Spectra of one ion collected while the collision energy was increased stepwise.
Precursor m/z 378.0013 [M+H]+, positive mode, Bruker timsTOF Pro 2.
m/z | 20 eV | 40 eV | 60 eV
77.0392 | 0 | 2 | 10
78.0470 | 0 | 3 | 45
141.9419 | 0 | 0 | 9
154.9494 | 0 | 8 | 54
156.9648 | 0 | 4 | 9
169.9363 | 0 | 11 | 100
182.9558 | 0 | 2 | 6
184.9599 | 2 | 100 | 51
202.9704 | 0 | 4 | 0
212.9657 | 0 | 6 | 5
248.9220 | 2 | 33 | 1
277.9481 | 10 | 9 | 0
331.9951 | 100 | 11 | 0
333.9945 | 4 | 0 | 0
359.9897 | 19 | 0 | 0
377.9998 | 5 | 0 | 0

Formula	C13H16BrNO5S
Smiles	S(=O)(=O)(c1cc(Br)cc(OC)c1)N1CCCC(C(=O)O)C1
Name	1-(3-bromo-5-methoxybenzenesulfonyl)piperidine-3-carboxylic acid
